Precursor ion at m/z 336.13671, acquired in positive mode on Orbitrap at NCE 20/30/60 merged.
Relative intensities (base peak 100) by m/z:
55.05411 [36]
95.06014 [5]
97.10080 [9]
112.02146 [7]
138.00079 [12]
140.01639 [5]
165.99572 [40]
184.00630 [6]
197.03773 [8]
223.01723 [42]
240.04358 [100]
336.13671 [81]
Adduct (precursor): [M+H]+
Suggest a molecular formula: C16H21N3O3S
What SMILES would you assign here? Cn1c(=O)c2cc(C(=O)NC3CCCCCC3)sc2n(C)c1=O
